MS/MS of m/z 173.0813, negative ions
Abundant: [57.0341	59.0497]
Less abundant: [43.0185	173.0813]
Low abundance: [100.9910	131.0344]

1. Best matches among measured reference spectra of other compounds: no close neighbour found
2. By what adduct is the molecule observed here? [M-H]-
3. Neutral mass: 174.0892
4. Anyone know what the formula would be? C8H14O4
5. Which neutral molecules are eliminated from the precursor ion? C3H6 (propene) to 131.0344
6. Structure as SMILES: CC(C)OC1(C(=O)O)CCOC1
7. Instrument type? Orbitrap ID-X
8. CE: NCE 30%
